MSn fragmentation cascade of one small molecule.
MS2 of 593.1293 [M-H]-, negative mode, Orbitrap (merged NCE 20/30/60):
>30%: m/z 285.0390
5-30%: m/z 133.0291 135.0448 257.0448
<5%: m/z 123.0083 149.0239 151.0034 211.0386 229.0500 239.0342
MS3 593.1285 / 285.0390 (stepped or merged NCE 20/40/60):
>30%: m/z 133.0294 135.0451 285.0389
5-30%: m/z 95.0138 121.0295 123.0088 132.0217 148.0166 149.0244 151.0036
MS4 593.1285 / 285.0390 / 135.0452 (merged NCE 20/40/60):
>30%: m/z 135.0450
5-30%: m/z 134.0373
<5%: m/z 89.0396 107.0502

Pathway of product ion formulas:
C30H25O13-, minus C15H16O7 gives C15H9O6-, minus C7H2O4 gives C8H7O2-
What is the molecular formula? C30H26O13
What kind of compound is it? Flavonoids / Flavonoid glycosides
Identify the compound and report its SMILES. O=C(C=Cc1ccc(O)cc1)OCC1OC(Oc2ccc3c(=O)cc(-c4ccc(O)c(O)c4)oc3c2O)C(O)C(O)C1O
